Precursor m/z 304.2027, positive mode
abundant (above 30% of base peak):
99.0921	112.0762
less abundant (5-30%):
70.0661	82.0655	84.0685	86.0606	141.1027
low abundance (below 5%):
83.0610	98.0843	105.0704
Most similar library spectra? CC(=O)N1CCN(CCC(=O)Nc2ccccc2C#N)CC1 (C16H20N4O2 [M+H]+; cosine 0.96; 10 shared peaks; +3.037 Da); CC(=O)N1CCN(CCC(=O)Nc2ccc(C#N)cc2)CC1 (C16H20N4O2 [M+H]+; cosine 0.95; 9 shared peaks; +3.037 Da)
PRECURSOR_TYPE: [M+H]+
Possible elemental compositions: C14H26FN3O3 (-1.3 ppm), C17H25N3O2 (+2.5 ppm), C15H30NO3P (-3.0 ppm), C10H22FN9O (+7.5 ppm), C14H29N3O2S (-8.7 ppm); 10 CHNOPSFCl formulas within 10 ppm
Based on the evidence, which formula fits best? C17H25N3O2
For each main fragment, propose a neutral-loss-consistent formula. 141.1027 C7H13N2O+, 112.0762 C6H10NO+, 99.0921 C5H11N2+, 86.0606 C4H8NO+, 84.0685 C4H8N2+, 83.0610 C4H7N2+, 82.0655 C5H8N+, 70.0661 C4H8N+
SMILES: CC(=O)N1CCN(CCC(=O)Nc2cccc(C)c2C)CC1
Instrument: Bruker timsTOF Pro 2
Collision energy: 60 eV
Collision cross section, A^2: 180.4
